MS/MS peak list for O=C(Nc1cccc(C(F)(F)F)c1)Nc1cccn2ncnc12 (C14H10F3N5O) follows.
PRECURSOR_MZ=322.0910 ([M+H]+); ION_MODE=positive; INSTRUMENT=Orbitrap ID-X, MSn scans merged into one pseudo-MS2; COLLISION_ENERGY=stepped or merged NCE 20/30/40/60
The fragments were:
81.0446[20]  82.0286[12]  107.0238[16]  133.0507[12]  134.0347[10]  135.0663[39]  161.0456[100]  322.0906[38]
